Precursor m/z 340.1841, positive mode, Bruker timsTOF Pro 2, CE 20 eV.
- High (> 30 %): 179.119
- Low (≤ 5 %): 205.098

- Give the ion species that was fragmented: [M+H]+
- Which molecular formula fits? C17H23F2N3O2
- Structural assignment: O=C(NC1CCCC(F)(F)C1)N1CCN(c2cccc(O)c2)CC1
- Name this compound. N-(3,3-difluorocyclohexyl)-4-(3-hydroxyphenyl)piperazine-1-carboxamide
